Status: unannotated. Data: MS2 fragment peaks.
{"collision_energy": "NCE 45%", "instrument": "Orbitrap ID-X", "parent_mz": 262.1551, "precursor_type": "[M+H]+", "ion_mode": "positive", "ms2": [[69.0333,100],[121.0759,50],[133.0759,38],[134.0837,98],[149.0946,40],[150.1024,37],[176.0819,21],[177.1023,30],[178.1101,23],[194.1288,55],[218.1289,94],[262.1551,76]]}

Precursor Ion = C14H20N3O2+
Formula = C14H19N3O2
Rdbe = 7
Groups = amide, aniline nitrogen, pyridine, morpholine
Smiles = O=C(NCc1ccnc(N2CCOCC2)c1)C1CC1
